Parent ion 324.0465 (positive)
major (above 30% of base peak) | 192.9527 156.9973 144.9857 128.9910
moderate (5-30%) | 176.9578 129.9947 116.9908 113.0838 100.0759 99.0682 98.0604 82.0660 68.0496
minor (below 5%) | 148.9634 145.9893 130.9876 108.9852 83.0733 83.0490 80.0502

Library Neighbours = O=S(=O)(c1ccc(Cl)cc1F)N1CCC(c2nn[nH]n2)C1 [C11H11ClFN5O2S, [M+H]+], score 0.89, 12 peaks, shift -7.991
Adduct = [M+H]+
Formula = C12H15ClFNO4S
Groups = alcohol, methoxy, sulfonamide, benzene ring, pyrrolidine, aryl fluoride, aryl chloride
Smiles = COC1CC(CO)N(S(=O)(=O)c2ccc(F)cc2Cl)C1
Instrument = Bruker timsTOF Pro 2
Collision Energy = 40 eV
Ccs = 158.9
